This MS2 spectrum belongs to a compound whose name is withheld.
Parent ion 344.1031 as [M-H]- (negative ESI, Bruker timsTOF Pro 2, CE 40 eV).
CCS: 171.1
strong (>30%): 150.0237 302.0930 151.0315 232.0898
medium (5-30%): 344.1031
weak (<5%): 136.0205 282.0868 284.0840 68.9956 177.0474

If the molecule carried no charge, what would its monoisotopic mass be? 345.1100. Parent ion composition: C15H14F4N3O2-. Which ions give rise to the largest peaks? 302.0930 C13H12F4N3O-, 151.0315 C7H4FN2O-, 150.0237 C7H3FN2O-, 136.0205 C7H3FNO-. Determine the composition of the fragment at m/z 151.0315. C7H4FN2O-. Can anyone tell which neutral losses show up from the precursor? C2H2O (ketene) to 302.0930. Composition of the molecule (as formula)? C15H15F4N3O2. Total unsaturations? 8. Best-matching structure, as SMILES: CC(=O)N1CC(Nc2nc3cc(F)ccc3o2)CCC1C(F)(F)F.
